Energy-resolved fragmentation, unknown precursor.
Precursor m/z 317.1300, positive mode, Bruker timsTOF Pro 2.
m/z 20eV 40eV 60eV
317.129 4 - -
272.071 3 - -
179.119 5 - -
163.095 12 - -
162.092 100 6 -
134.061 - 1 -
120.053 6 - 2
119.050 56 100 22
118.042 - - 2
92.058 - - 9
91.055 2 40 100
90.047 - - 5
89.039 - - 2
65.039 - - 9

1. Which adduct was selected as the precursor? [M+H]+
2. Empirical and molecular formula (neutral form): C17H17FN2O3
3. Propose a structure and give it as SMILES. CN(C)C(=O)c1cccc(COc2cccc(F)c2C(N)=O)c1
